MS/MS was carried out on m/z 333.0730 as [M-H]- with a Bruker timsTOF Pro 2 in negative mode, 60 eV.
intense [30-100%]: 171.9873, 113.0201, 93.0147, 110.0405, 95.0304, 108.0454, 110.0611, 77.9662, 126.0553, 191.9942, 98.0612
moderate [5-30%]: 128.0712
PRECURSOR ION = C13H15F2N2O4S-
FRAGMENTS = 171.9873 C6H3FNO2S-, 113.0201 C6H3F2-, 108.0454 C6H6NO-, 95.0304 C6H4F-, 93.0147 C6H2F-
FORMULA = C13H16F2N2O4S
SMILES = S(=O)(=O)(NCC1(C(N)=O)CCOCC1)c1ccc(F)cc1F
